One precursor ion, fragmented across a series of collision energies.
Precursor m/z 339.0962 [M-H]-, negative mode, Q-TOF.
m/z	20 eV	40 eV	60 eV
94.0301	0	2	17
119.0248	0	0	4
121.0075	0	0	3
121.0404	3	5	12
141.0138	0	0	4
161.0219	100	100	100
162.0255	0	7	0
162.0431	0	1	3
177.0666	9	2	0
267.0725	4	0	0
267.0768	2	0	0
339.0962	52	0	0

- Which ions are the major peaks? 161.0219 C7H4F3O-, 121.0404 C6H5N2O-, 94.0301 C5H4NO-
- State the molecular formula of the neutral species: C16H15F3N2O3
- Translate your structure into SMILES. CC(Oc1ccccc1C(F)(F)F)C(=O)NCc1ccnc(O)c1
